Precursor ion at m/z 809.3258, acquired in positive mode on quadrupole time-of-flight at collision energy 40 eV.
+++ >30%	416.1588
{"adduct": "[2M+Na]+", "formula": "C22H23N3O4", "precursor_ion": "C44H46N6NaO8+", "fragments": "416.1588 C22H23N3NaO4+"}
